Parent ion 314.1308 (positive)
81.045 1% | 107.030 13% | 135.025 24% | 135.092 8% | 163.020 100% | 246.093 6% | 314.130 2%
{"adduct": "[M+H]+", "formula": "C17H16FN3O2", "fragments": "163.020 C9H4FO2+; 135.025 C8H4FO+; 107.030 C7H4F+", "smiles": "O=C(c1ccc(F)c2occc12)N1CCCCC1c1cn[nH]c1", "instrument": "Bruker timsTOF Pro 2", "collision_energy": "stepped 20/40/60 eV", "ccs": "170.4"}
